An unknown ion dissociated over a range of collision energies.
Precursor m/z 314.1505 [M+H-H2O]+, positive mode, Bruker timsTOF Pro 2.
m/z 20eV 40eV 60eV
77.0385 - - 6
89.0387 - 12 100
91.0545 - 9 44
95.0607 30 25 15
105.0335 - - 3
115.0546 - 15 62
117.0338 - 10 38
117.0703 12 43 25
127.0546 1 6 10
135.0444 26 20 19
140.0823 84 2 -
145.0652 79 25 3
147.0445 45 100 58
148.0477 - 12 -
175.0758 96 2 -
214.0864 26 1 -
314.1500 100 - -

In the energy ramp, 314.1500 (C17H20N3O3+) starts as the base peak and 89.0387 (C7H5+) ends as it.
1. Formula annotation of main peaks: 214.0864 C13H12NO2+; 175.0758 C11H11O2+; 147.0445 C9H7O2+; 145.0652 C10H9O+; 140.0823 C6H10N3O+; 135.0444 C8H7O2+; 117.0703 C9H9+; 117.0338 C8H5O+
2. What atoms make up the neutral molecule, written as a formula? C17H21N3O4
3. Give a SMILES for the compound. CCOc1cc(C(=O)N2CCOC(c3nnc(C)o3)C2)ccc1C
